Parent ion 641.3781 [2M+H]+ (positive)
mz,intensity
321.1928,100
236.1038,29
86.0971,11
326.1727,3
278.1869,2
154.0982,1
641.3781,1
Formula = C16H24N4O3
Precursor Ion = C32H49N8O6+
Smiles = N1(CC(C)C)CC(C(=O)N2CCCC(c3ncon3)C2)CC1=O
Instrument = Bruker timsTOF Pro 2
Collision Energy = 20/40/60 eV combined
Ccs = 249.2
